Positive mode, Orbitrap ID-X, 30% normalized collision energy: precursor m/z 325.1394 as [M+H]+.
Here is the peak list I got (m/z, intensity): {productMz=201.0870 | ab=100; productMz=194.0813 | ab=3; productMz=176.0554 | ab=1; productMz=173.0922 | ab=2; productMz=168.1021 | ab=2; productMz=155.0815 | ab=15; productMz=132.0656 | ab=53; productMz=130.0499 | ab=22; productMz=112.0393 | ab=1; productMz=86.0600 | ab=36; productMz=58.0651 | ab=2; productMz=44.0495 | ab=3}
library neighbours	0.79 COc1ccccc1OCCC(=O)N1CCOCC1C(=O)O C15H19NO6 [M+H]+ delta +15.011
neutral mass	324.1321
candidate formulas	C15H20N2O6 (0.0 ppm), C13H20ClF3N4 (-2.3 ppm), C12H21FN2O7 (-3.6 ppm), C18H19F3O2 (-4.9 ppm); 23 CHNOPSFCl formulas within 5 ppm
formula	C15H20N2O6
precursor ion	C15H21N2O6+
smiles	COc1ccc(OCCNC(=O)N2CCOC(C(=O)O)C2)cc1
